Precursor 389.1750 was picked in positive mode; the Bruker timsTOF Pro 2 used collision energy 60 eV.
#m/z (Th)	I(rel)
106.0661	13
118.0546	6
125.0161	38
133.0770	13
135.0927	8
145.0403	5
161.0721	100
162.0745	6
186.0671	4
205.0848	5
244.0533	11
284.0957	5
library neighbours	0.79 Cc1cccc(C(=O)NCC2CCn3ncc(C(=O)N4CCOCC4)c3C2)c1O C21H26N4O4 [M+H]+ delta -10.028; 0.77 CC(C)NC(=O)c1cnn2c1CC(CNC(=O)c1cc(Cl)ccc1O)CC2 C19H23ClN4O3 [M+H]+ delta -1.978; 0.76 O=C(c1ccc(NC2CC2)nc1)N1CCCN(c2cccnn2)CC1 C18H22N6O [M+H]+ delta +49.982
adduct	[M+H]+
formula	C20H25ClN4O2
precursor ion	C20H26ClN4O2+
fragments	284.0957 C16H15ClN3+; 145.0403 C8H5N2O+; 125.0161 C7H6Cl+; 106.0661 C7H8N+
smiles	CC(C)NC(=O)c1cnn2c1CC(CNC(=O)Cc1cccc(Cl)c1)CC2
